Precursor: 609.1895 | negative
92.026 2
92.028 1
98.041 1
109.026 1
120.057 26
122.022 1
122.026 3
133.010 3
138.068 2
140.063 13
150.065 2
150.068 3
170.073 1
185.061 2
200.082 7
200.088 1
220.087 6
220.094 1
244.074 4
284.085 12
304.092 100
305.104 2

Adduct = [2M-H]-
Formula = C12H14F3N3O3
Fragments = 304.092 C12H13F3N3O3-; 284.085 C12H12F2N3O3-
Rdbe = 6
Smiles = CCn1cc(C(=O)N2CC(C(=O)O)C(C(F)(F)F)C2)cn1
Name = (3S,4S)-1-(1-ethyl-1H-pyrazole-4-carbonyl)-4-(trifluoromethyl)pyrrolidine-3-carboxylic acid
Instrument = Bruker timsTOF Pro 2
Collision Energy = 40 eV
Ccs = 221.2
